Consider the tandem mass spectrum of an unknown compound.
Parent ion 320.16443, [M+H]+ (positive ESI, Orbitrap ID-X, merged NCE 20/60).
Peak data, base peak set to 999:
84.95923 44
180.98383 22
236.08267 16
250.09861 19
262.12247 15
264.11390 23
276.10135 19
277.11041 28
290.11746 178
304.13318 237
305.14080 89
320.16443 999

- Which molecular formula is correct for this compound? C21H21NO2
- Structure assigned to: Neosalvianen
- Predicted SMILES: Cc1nc2c(o1)c1c3c(ccc1c1occ(C)c21)C(C)(C)CCC3
